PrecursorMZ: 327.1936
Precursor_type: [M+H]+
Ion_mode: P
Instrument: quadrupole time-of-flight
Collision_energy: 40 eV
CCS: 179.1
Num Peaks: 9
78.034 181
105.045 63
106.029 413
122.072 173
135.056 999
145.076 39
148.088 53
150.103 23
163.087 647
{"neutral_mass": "326.1855", "precursor_ion": "C17H23N6O+", "fragments": "163.087 C9H11N2O+, 148.088 C8H10N3+, 145.076 C9H9N2+, 135.056 C7H7N2O+, 122.072 C6H8N3+, 106.029 C6H4NO+, 105.045 C6H5N2+, 78.034 C5H4N+", "formula": "C17H22N6O", "rdbe": "10", "groups": "amide, tertiary amine, aniline nitrogen, pyridine, piperazine, pyrimidine", "smiles": "O=C(NCCCN1CCN(c2ncccn2)CC1)c1ccccn1"}
